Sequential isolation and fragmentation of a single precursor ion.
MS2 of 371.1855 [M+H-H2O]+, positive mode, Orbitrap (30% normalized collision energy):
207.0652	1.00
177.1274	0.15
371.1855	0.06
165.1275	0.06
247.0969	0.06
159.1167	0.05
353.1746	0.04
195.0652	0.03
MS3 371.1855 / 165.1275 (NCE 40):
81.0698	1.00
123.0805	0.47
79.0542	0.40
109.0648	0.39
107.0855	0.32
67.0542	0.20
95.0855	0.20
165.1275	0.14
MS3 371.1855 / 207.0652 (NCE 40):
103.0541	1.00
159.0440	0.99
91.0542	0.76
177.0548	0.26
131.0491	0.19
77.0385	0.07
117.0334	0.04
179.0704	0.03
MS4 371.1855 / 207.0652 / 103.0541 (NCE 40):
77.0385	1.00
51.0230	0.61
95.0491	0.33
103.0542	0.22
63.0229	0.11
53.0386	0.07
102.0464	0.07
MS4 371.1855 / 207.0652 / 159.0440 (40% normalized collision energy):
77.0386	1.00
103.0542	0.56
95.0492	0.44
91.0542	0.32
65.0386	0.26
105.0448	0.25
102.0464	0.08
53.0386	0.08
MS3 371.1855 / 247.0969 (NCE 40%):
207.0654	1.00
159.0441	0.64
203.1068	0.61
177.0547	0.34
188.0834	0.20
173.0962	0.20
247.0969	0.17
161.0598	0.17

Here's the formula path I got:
C22H27O5+, minus C11H10O4 gives C11H17O+
C22H27O5+, minus C11H16O gives C11H11O4+, minus C3H4O4 gives C8H7+
C22H27O5+, minus C11H16O gives C11H11O4+, minus CH4O2 gives C10H7O2+
C22H27O5+, minus C8H12O gives C14H15O4+
Chemical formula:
C22H28O6
Name:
Mycophenolic acid IV
Assigned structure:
C(CC=C(C)CCC(=O)O)C(C)=CCc1c(O)c2c(c(C)c1OC)COC2=O
